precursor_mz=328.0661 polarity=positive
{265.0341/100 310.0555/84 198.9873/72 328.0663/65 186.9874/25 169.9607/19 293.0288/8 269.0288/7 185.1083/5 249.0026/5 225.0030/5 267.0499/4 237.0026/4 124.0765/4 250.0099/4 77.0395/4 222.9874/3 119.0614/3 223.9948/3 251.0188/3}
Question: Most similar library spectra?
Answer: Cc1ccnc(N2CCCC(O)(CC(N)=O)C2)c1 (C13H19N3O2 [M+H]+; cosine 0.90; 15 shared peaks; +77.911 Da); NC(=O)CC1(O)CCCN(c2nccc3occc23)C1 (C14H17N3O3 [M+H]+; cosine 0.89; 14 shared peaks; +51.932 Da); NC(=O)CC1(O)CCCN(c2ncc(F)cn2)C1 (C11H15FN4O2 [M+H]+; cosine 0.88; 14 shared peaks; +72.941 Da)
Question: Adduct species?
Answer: [M+H]+
Question: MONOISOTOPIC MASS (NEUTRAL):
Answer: 327.0582
Question: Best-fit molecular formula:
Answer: C13H18BrN3O2
Question: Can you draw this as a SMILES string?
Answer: Cc1ccnc(N2CCCC(O)(CC(N)=O)C2)c1Br
Question: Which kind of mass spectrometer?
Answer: Bruker timsTOF Pro 2
Question: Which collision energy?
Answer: 20/40/60 eV combined
Question: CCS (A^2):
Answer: 160.4
